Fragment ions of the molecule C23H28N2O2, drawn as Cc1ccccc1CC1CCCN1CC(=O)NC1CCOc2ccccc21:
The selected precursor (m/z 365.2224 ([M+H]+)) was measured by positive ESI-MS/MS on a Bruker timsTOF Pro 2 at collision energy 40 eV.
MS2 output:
{"mz_values": [133.0658, 105.0707, 188.1442, 233.1653, 79.0545, 103.0551, 70.0654],
 "intensity_values": [1000, 429, 349, 34, 26, 23, 22],
 "ann": ["C9H9O+", "C8H9+", "C13H18N+", "C14H21N2O+", "C6H7+", "C8H7+", "C4H8N+"]}
